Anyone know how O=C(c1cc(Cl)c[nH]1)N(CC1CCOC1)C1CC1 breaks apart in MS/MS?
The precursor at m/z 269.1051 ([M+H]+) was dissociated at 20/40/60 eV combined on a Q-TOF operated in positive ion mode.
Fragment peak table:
- intense: 72.081 / 99.995 / 127.990 / 142.123 / 269.106
- moderate: 70.065
CCS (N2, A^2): 159.5
